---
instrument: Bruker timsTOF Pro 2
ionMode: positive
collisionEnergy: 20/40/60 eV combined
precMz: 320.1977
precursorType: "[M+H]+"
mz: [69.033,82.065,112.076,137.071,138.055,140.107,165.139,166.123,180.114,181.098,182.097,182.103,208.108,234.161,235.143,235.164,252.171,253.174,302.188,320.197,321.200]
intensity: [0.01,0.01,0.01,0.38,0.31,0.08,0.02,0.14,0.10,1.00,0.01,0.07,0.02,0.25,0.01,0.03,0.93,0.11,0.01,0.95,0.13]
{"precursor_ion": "C17H26N3O3+", "fragments": "252.171 C13H22N3O2+; 234.161 C13H20N3O+; 181.098 C9H13N2O2+; 138.055 C7H8NO2+; 137.071 C7H9N2O+", "formula": "C17H25N3O3", "groups": "amide, piperazine", "smiles": "C1CC1C(=O)N1CCN(C(=O)c2cc(C(C)C)on2)C(C)(C)C1"}
